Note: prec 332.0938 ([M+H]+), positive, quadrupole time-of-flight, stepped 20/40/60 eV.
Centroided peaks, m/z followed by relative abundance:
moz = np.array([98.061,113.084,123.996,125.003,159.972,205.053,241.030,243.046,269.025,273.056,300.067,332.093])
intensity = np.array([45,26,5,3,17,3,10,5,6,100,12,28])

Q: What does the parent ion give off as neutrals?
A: CH4O (methanol) to 300.067
Q: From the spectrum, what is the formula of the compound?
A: C14H19Cl2N3O2
Q: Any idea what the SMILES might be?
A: CNC(=O)C1(COC)CCCN1Cc1ncc(Cl)cc1Cl
